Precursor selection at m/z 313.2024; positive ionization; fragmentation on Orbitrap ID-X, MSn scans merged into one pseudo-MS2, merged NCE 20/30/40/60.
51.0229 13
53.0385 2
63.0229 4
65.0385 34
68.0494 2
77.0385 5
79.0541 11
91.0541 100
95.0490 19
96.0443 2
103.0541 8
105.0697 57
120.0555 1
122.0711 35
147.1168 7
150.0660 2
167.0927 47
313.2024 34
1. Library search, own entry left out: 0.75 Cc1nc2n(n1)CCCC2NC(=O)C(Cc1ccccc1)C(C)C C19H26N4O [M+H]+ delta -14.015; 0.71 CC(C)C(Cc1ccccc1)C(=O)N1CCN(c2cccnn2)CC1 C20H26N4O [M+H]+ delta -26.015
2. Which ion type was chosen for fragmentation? [M+H]+
3. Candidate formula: C18H24N4O
4. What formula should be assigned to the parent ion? C18H25N4O+
5. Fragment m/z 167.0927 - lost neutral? C11H14
6. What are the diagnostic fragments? 91.0541 = benzyl/tropylium, 77.0385 = phenyl
7. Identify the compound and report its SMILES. CC(C)CC(NC(=O)C1CCn2ncnc2C1)c1ccccc1
